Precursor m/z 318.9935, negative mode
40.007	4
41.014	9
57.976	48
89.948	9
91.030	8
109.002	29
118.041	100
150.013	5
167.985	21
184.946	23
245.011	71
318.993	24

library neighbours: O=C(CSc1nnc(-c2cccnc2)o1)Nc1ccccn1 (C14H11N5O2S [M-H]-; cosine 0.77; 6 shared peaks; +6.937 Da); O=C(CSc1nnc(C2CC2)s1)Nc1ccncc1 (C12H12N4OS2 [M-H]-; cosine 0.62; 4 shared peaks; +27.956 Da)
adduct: [M-H]-
formula: C10H7F3N4OS2
fragments: 167.985 C3HF3N3S-; 57.976 CNS-
rdbe: 8
groups: amide; thioether; pyridine; trifluoromethyl
smiles: O=C(CSc1ccccn1)Nc1nnc(C(F)(F)F)s1
instrument: Orbitrap ID-X, MSn scans merged into one pseudo-MS2
collision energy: NCE 20/30/40/60 merged
